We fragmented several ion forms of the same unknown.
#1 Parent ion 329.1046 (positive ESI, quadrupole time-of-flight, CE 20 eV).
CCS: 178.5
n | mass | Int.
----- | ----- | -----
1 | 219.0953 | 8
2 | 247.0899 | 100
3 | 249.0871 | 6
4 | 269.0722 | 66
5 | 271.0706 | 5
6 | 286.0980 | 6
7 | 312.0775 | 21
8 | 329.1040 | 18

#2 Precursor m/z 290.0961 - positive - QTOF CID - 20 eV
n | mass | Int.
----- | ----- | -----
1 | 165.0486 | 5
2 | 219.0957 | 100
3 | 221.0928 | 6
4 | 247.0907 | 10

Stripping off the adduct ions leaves 306.1154 from 329.1046 as [M+Na]+; 306.1154 from 290.0961 as [M+H-NH3]+.
1. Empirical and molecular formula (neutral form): C14H18N4O2S
2. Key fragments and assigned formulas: from the [M+Na]+ precursor, 312.0775 C14H15N3NaO2S+; 286.0980 C13H17N3NaOS+; 269.0722 C13H14N2NaOS+; 247.0899 C13H15N2OS+; 219.0953 C12H15N2S+
3. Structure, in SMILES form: Cc1cc(C)c(C#N)c(SC(C(=O)NC(N)=O)C(C)C)n1
